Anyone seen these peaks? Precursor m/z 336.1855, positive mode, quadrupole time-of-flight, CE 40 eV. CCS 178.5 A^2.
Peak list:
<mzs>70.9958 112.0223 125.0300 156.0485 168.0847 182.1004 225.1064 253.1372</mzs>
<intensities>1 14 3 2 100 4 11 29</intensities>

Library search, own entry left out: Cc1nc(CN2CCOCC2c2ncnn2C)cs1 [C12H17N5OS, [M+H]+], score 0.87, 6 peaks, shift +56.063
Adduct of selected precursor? [M+H]+
Formula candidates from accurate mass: C10H24F3N5O4 (+0.6 ppm), C16H25N5OS (+0.7 ppm), C15H27ClFN3O2 (+1.9 ppm), C18H26ClN3O (+5.3 ppm); 27 CHNOPSFCl formulas within 10 ppm
Give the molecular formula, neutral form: C16H25N5OS
Identify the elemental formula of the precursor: C16H26N5OS+
Major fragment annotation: 253.1372 C13H21N2OS+, 225.1064 C11H17N2OS+, 182.1004 C10H16NS+, 168.0847 C9H14NS+, 112.0223 C5H6NS+
What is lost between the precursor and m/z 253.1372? C3H5N3
Structure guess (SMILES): CC(C)CCc1nc(CN2CCOCC2c2ncnn2C)cs1
